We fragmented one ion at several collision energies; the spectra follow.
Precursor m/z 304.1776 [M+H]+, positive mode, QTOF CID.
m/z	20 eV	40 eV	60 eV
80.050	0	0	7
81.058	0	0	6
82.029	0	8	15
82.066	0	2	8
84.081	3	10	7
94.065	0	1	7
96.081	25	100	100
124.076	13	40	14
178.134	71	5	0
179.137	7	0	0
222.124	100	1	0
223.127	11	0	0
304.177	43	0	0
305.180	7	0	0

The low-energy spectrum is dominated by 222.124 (C11H16N3O2+), the high-energy spectrum by 96.081 (C6H10N+).
1. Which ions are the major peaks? 222.124 C11H16N3O2+, 178.134 C10H16N3+, 124.076 C7H10NO+, 96.081 C6H10N+, 82.029 C4H4NO+
2. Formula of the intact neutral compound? C15H21N5O2
3. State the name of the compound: N-(3-methyl-1,2-oxazol-5-yl)-2-{2-[(4-methyl-1H-pyrazol-1-yl)methyl]pyrrolidin-1-yl}acetamide
4. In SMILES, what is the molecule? Cc1cnn(CC2CCCN2CC(=O)Nc2cc(C)no2)c1
